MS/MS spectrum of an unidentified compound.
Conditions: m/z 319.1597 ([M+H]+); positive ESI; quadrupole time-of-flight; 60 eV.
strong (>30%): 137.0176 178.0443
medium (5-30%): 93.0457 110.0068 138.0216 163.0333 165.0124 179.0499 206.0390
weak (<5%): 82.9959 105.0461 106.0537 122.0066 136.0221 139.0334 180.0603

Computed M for [M+H]+: 319.1597 - 1.0073 = 318.1524
Formula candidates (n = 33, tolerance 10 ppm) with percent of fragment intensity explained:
C16H22N4OS +3.1 ppm, 96%
C15H24ClFN2O2 +4.4 ppm, 82%
C14H24FN2O3P +4.9 ppm, 81%
C9H19FN10S +8.0 ppm, 90%
Result: C16H22N4OS explains the most MS/MS signal at +3.1 ppm, RDBE 8.
Main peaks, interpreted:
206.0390 C9H8N3OS+, loss of C7H15N
178.0443 C8H8N3S+, loss of C8H15NO
163.0333 C8H7N2S+, loss of C8H16N2O
Pretty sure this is rac-6-[(2R,5R)-2,5-dimethylpiperidine-1-carbonyl]-2,5-dimethylthieno[2,3-d]pyrimidin-4-amine, C16H22N4OS, SMILES Cc1nc(N)c2c(C)c(C(=O)N3CC(C)CCC3C)sc2n1.
